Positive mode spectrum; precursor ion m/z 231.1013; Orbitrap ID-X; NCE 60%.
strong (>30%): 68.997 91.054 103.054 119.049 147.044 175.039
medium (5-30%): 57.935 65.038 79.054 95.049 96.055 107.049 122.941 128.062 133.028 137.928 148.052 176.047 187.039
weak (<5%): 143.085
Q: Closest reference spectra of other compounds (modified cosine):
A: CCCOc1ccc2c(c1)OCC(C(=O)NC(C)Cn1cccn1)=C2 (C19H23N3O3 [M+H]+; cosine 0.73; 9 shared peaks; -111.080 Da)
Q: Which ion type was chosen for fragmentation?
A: [M+H]+
Q: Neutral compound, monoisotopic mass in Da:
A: 230.0943
Q: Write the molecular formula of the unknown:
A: C14H14O3
Q: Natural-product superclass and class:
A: Shikimates and Phenylpropanoids / Coumarins / Simple coumarins
Q: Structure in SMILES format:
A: CC(C)=CCc1cc2ccc(=O)oc2cc1O
Q: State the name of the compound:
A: Demethylsuberosin
Q: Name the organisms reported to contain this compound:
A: Angelica gigas, Brosimum rubescens and 7 more
